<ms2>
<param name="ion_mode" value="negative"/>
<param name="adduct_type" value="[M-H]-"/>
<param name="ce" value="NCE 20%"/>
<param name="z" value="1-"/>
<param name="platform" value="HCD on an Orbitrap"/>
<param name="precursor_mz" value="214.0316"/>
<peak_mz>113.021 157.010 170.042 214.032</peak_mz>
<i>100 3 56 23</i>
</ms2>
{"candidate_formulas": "C7H9F4NS (-1.4 ppm), C9H7F2NO3 (-2.4 ppm), C6H14ClNO3S (+2.7 ppm), C12H6FNO2 (+2.9 ppm), C5H14NO4PS (+3.5 ppm); 8 CHNOPSFCl formulas within 5 ppm", "formula": "C9H7F2NO3", "rdbe": "6", "groups": "carboxylic acid, amide, benzene ring, aryl fluoride", "smiles": "O=C(O)CNC(=O)c1ccc(F)c(F)c1"}
